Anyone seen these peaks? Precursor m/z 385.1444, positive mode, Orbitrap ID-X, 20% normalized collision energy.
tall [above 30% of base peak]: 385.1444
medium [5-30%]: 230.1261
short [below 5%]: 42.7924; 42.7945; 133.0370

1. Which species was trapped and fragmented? [M+Na]+
2. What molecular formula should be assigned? C18H20F2N4O2
3. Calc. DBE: 10
4. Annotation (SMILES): Cc1cnc(OCC2CCCN(C(=O)Nc3c(F)cccc3F)C2)nc1
